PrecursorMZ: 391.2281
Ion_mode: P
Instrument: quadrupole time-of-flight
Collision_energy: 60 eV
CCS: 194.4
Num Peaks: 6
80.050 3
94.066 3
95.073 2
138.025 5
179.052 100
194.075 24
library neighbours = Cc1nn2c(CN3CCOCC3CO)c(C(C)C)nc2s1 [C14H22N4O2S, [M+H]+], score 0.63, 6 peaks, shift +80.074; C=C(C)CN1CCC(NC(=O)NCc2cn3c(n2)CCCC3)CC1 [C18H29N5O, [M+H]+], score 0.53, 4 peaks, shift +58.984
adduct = [M+H]+
formula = C19H30N6OS
rdbe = 8
smiles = Cc1nn2c(CN3CCN(C4CCNC(=O)CC4)CC3)c(C(C)C)nc2s1
